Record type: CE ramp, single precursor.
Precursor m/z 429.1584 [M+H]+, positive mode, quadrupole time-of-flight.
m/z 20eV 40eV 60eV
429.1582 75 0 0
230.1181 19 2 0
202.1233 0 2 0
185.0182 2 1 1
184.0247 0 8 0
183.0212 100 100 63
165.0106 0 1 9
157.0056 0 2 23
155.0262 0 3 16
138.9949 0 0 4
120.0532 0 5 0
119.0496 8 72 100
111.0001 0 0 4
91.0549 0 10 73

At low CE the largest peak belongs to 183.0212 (C9H8ClO2+); by high CE, 119.0496 (C8H7O+) is largest.
1. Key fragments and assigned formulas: 230.1181 C14H16NO2+, 183.0212 C9H8ClO2+, 157.0056 C7H6ClO2+, 155.0262 C8H8ClO+, 119.0496 C8H7O+, 91.0549 C7H7+
2. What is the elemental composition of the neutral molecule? C23H25ClN2O4
3. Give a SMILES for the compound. Cc1ccc(C(=O)N2CCCC(C(=O)NCc3cc(Cl)c4c(c3)OCCO4)C2)cc1
